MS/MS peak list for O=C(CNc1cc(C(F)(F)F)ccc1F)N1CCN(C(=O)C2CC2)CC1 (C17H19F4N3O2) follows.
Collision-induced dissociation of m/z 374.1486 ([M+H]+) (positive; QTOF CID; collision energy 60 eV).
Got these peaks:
over 30%: [145.026 [C7H4F3+],192.044 [C8H6F4N+]]
5 to 30%: [87.092 [C4H11N2+],152.031 [C8H4F2N+]]
up to 5%: [69.034 [C4H5O+],95.030,172.037 [C8H5F3N+]]
CCS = 180.4
